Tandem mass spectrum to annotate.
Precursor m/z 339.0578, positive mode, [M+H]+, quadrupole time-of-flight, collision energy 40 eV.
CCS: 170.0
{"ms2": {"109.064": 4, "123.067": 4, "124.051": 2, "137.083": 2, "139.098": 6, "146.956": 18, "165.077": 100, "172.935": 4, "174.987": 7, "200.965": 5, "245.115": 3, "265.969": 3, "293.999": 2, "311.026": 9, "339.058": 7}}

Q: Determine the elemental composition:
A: C12H15BrN6O
Q: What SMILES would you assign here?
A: CCn1ncc(Br)c1C(=O)Nc1cncnc1N(C)C
